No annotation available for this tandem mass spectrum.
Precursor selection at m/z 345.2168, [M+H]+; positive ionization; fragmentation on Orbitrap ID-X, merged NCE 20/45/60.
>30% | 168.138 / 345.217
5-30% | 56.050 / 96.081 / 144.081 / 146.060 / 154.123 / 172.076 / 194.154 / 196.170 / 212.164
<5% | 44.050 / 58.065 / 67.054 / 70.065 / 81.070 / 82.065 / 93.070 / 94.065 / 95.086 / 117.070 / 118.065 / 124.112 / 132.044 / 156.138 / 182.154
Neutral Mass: 344.2100
Precursor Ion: C20H29N2O3+
Formula: C20H28N2O3
Smiles: OC(COc1ccc2cc[nH]c2c1)CN1CCC2(CCOCC2)CC1
